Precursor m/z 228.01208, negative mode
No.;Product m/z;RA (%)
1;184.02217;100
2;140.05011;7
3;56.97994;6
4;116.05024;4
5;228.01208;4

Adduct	[M-H]-
Candidate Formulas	C12H7NO2S (-1.7 ppm), C6H6F3NO5 (-2.0 ppm), C10HF2N5 (-2.8 ppm), C7H7F4NOS (+4.0 ppm), C5H10ClFN3O2P (+4.5 ppm); 8 CHNOPSFCl formulas within 5 ppm
Formula	C12H7NO2S
Precursor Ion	C12H6NO2S-
Neutral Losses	CO2 (carbon dioxide) to 184.02217
Smiles	O=C(O)c1cc2cc3ccccc3nc2s1
Name	Thieno[2,3-b]quinoline-2-carboxylic acid
Instrument	Orbitrap ID-X
Collision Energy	NCE 15/20/60 merged
